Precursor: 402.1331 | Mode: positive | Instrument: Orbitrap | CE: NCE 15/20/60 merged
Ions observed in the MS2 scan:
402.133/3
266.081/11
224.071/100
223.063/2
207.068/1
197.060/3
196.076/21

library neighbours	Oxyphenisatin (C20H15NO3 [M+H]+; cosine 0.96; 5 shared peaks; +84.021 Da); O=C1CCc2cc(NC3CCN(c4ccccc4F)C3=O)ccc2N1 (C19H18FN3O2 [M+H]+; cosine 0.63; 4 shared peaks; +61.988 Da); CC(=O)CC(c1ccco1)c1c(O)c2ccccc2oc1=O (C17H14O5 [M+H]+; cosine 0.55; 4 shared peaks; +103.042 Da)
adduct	[M+H]+
candidate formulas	C12H25ClF4N3O3P (0.0 ppm), C12H19F4N7O2S (+0.3 ppm), C24H19NO5 (-1.2 ppm); 73 CHNOPSFCl formulas within 5 ppm
formula	C24H19NO5
fragments	266.081 C16H12NO3+, 224.071 C14H10NO2+, 196.076 C13H10NO+
class	Benzenoids / Phenol esters
groups	ester; lactam; benzene ring
name	Oxyphenisatin acetate
smiles	c1cc(C2(c3ccc(OC(C)=O)cc3)C(=O)Nc3ccccc32)ccc1OC(C)=O
